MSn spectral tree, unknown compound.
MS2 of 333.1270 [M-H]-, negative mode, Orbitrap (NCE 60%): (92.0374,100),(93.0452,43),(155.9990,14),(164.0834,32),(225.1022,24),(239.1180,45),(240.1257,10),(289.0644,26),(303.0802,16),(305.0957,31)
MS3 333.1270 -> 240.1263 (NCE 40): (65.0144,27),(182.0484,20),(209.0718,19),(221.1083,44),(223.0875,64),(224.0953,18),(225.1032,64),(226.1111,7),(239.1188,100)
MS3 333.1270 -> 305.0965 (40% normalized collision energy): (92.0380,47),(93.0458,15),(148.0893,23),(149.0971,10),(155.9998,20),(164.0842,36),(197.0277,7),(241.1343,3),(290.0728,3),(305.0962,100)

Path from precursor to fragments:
C17H21N2O3S- -(C2H4)-> C15H17N2O3S-
FORMULA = C17H22N2O3S
NAME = 5-tert-Butyl-2-ethoxy-N-pyridin-4-yl-benzenesulfonamide
SMILES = S(=O)(=O)(Nc1ccncc1)c1cc(C(C)(C)C)ccc1OCC
